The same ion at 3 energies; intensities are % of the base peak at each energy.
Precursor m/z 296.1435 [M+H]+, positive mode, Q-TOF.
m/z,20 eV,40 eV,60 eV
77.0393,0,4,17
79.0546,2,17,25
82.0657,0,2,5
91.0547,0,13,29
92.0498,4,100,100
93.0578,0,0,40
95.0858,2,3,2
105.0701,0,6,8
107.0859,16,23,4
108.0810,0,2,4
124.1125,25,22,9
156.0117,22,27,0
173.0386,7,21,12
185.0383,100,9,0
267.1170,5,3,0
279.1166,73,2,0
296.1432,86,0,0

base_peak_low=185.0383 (C7H9N2O2S+); base_peak_high=92.0498 (C6H6N+)
1. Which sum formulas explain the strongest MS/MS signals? 279.1166 C14H19N2O2S+; 185.0383 C7H9N2O2S+; 156.0117 C6H6NO2S+; 124.1125 C8H14N+; 107.0859 C8H11+; 93.0578 C6H7N+; 92.0498 C6H6N+; 91.0547 C7H7+
2. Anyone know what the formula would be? C14H21N3O2S
3. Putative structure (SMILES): Cc1ccc(S(=O)(=O)N2CC3CCC2(CN)CC3)cn1
